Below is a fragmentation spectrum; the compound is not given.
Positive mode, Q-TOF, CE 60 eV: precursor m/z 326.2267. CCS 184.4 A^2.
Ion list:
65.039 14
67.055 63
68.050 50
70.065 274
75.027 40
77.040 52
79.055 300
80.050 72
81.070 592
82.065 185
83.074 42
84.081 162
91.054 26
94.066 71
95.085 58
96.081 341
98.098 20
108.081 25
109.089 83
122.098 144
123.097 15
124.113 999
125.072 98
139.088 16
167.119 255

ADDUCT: [M+H]+
PRECURSOR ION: C17H32N3OS+
FORMULA: C17H31N3OS
RDBE: 4
SMILES: C1C(NC(=O)NC2CCN(C3CC3)CC2)CCCC1SCC
